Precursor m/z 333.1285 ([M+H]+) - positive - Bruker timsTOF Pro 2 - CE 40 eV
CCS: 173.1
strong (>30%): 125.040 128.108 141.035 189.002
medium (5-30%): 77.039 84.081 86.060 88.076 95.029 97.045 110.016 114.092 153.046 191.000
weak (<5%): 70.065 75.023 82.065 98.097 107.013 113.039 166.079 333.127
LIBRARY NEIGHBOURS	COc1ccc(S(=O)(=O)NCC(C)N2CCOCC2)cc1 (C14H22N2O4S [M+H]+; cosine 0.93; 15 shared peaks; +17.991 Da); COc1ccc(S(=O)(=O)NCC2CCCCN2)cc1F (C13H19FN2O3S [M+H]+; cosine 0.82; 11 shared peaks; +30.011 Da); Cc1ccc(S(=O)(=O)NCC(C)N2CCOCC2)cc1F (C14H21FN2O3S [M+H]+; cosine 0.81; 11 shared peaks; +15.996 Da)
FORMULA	C14H21FN2O4S
RDBE	5
GROUPS	methoxy, tertiary amine, sulfonamide, benzene ring, morpholine, aryl fluoride
SMILES	COc1ccc(S(=O)(=O)NCC(C)N2CCOCC2)cc1F
